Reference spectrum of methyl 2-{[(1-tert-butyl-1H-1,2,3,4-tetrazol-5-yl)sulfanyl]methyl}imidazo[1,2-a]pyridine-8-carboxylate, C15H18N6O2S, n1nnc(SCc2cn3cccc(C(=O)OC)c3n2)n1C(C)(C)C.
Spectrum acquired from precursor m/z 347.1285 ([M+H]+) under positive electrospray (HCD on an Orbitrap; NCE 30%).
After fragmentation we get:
<peaks>
* 291.0660|30 <C11H11N6O2S+>
* 263.0599|83
* 234.0460|106
* 222.0459|63 <C10H10N2O2S+>
* 221.0380|999 <C10H9N2O2S+>
* 207.0224|125 <C9H7N2O2S+>
* 205.0846|24
* 190.0736|196 <C10H10N2O2+>
* 189.0659|580 <C10H9N2O2+>
</peaks>
